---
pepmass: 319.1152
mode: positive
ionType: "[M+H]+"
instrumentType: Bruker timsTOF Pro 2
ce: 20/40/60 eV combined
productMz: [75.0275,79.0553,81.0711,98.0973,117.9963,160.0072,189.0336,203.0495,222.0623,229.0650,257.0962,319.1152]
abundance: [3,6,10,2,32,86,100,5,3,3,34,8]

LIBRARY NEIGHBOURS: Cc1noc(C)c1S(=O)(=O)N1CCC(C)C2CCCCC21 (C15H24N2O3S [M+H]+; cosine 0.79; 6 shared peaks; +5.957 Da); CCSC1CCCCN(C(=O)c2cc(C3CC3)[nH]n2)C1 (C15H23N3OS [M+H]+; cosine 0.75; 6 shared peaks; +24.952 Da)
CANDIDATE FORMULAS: C13H22N2O3S2 (+2.3 ppm), C16H13F3N4 (-4.1 ppm), C14H15FN6S (+5.1 ppm), C21H15FO2 (+7.3 ppm); 61 CHNOPSFCl formulas within 10 ppm
FORMULA: C13H22N2O3S2
PRECURSOR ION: C13H23N2O3S2+
FRAGMENTS: 257.0962 C11H17N2O3S+, 189.0336 C6H9N2O3S+, 160.0072 C5H6NO3S+, 117.9963 C3H4NO2S+, 81.0711 C6H9+
SMILES: CCSC1CCCCN(S(=O)(=O)c2c(C)noc2C)C1
NAME: 1-[(3,5-dimethyl-1,2-oxazol-4-yl)sulfonyl]-3-(ethylsulfanyl)azepane
